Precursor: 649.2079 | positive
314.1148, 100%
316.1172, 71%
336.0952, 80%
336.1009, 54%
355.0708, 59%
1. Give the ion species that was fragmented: [2M+Na]+
2. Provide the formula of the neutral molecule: C13H19N3O4S
3. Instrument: Bruker timsTOF Pro 2
4. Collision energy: stepped 20/40/60 eV
5. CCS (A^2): 233.3
